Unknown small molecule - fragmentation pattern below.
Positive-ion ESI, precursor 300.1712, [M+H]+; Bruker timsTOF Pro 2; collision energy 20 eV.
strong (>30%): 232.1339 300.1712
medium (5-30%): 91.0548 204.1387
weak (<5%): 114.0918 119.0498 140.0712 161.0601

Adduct [M+H]+ -> M = 300.1712 - 1.0073 = 299.1639 Da
Note: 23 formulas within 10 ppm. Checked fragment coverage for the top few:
C8H23FN7O2P +1.5 ppm, 92%
C17H21N3O2 +1.8 ppm, 100%
C12H22ClN7 +4.7 ppm, 94%
C17H21N3O2 explains the most fragment signal, so it is taken as the formula (+1.8 ppm, 9 rings plus double bonds).
Formulas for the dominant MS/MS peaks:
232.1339 C14H18NO2+, loss of C3H4N2
204.1387 C13H18NO+, loss of C4H4N2O
114.0918 C6H12NO+, loss of C11H10N2O
91.0548 C7H7+, loss of C10H15N3O2; benzyl/tropylium
Q: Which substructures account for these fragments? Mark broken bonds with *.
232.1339 *Cc1ccc(C(=O)N2CCOCC(C)C2)cc1
114.0918 *N1CCOCC(C)C1
91.0548 *Cc1ccc(*)cc1
Output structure CC1COCCN(C(=O)c2ccc(Cn3ccnc3)cc2)C1, formula C17H21N3O2.
